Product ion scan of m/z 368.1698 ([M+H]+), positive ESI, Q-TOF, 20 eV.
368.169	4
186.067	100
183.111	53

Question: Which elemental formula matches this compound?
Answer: C17H20F3N5O
Question: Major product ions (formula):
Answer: 186.067 C10H8N3O+, 183.111 C7H14F3N2+
Question: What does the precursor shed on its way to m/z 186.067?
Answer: C7H13F3N2
Question: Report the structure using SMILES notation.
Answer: n1(-c2ccccc2)ccc(NC(=O)N2CCN(C(C)C(F)(F)F)CC2)n1
